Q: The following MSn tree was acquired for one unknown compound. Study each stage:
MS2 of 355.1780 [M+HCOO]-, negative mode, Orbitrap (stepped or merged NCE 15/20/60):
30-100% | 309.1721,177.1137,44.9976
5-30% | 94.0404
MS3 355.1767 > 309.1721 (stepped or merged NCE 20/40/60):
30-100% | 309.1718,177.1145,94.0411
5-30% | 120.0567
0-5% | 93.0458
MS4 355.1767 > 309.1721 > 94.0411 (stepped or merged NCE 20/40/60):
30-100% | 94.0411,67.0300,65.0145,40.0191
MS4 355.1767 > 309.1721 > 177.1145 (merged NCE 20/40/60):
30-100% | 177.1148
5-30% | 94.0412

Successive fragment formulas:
C19H23N4O3- -(CH2O2)-> C18H21N4O- -(C14H17NO)-> C4H4N3-
C19H23N4O3- -(CH2O2)-> C18H21N4O- -(C9H8O)-> C9H13N4-
formula	C18H22N4O
smiles	O=C(CCc1ccccc1)N1CCC(Nc2ccncn2)CC1
